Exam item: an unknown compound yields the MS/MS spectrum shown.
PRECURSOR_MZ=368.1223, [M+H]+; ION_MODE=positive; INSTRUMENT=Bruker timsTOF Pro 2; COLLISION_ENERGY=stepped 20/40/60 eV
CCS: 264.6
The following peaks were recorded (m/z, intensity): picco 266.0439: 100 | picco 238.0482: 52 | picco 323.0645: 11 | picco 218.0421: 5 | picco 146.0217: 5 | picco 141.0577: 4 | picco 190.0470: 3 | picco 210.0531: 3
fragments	323.0645 C15H10F3N2O3+, 266.0439 C13H7F3NO2+, 238.0482 C12H7F3NO+, 146.0217 C6H3F3N+, 141.0577 C10H7N+
neutral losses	C2H7N (dimethylamine or ethylamine) to 323.0645
formula	C17H16F3N3O3
smiles	CN(C)C(=O)CNC(=O)c1ccc(Oc2ccc(C(F)(F)F)cn2)cc1
name	N,N-dimethyl-2-[(4-{[5-(trifluoromethyl)pyridin-2-yl]oxy}phenyl)formamido]acetamide
